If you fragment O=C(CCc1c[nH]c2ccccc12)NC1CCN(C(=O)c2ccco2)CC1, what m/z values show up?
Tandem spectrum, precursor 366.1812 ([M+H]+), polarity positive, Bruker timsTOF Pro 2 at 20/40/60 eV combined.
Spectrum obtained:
95.0135:59[C5H3O2+] 103.0549:3 124.0399:6[C6H6NO2+] 130.0660:100[C9H8N+] 172.0771:2[C11H10NO+] 178.0874:40[C10H12NO2+] 195.1139:57[C10H15N2O2+] 366.1803:26[C21H24N3O3+]
